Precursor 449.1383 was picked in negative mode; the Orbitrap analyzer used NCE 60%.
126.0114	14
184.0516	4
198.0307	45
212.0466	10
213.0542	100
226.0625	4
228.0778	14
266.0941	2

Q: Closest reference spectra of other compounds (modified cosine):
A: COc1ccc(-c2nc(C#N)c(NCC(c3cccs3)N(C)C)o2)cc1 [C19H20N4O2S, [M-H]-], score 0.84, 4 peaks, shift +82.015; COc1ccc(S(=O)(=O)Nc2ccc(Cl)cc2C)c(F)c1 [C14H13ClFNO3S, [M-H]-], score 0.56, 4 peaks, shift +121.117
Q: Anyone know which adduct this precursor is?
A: [M-H]-
Q: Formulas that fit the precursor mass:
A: C24H23ClN4O3 (-0.6 ppm), C29H22O5 (-2.5 ppm), C14H32ClN4O6PS (-2.9 ppm), C18H33ClF2O4S2 (-4.7 ppm); 138 CHNOPSFCl formulas within 5 ppm
Q: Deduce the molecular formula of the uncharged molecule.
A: C24H23ClN4O3
Q: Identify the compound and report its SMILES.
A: COc1cc2ncc(C#N)c(N3CCC(C(=O)Nc4cccc(Cl)c4)CC3)c2cc1OC
Q: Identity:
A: N-(3-CHLOROPHENYL)-1-(3-CYANO-6,7-DIMETHOXYQUINOLIN-4-YL)PIPERIDINE-4-CARBOXAMIDE
